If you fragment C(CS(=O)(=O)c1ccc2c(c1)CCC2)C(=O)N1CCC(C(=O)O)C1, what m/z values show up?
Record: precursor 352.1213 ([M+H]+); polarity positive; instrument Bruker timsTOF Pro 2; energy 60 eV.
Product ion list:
70.066 ... 13 [C4H8N+]
77.039 ... 3 [C6H5+]
91.055 ... 5 [C7H7+]
93.070 ... 8
97.010 ... 3 [C5H5S+]
98.060 ... 65 [C5H8NO+]
103.055 ... 9 [C8H7+]
104.064 ... 3
110.061 ... 12 [C6H8NO+]
115.054 ... 37 [C9H7+]
116.063 ... 100 [C9H8+]
116.072 ... 18 [C5H10NO2+]
117.071 ... 30 [C9H9+]
121.063 ... 3
132.054 ... 3
135.027 ... 2 [C8H7S+]
137.042 ... 30 [C8H9S+]
147.025 ... 16 [C9H7S+]
165.038 ... 95 [C9H9OS+]
167.033 ... 3
